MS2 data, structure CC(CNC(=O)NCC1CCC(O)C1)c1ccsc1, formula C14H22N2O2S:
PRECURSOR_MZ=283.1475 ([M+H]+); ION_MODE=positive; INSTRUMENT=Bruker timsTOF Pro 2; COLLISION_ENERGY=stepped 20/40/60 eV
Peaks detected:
mz INTENSITY
77.0391 3
79.0544 17
81.0701 55
85.0108 4
91.0549 4
97.0114 100
98.0971 21
116.1077 34
124.0762 4
125.0428 98
127.0394 6
142.0692 70
265.1374 36
267.1328 3
283.1471 20
CCS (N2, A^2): 162.2
